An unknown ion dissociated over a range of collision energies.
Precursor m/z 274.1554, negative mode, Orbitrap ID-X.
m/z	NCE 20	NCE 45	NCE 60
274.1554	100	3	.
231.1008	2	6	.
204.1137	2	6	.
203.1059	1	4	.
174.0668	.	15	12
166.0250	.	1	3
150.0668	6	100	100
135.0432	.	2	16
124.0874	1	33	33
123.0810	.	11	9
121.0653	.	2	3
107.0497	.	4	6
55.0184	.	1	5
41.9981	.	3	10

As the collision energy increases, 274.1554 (C15H20N3O2-) gives way to 150.0668 (C7H8N3O-) as the dominant ion.
Adduct: [M-H]-
Fragments: 174.0668 C9H8N3O-; 150.0668 C7H8N3O-; 135.0432 C6H5N3O-; 124.0874 C6H10N3-; 123.0810 C8H11O-
Formula: C15H21N3O2
Smiles: CCc1[nH]nc(NC(=O)c2cc(C(C)C)oc2C)c1C
